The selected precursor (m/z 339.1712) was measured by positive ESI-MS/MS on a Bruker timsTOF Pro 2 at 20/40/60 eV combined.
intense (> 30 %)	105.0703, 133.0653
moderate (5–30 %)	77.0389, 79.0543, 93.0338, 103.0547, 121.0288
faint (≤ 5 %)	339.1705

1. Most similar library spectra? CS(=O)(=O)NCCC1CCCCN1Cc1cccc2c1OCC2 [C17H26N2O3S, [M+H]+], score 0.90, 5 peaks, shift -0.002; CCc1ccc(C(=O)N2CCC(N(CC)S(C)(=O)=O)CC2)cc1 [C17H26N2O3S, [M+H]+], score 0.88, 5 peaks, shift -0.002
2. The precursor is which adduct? [M+H]+
3. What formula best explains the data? C20H22N2O3
4. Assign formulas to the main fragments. 133.0653 C9H9O+, 121.0288 C7H5O2+, 105.0703 C8H9+, 103.0547 C8H7+, 93.0338 C6H5O+, 79.0543 C6H7+, 77.0389 C6H5+
5. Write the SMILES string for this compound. Cc1cccc(C(=O)N2CCN(C(=O)c3cccc(O)c3)CC2)c1C
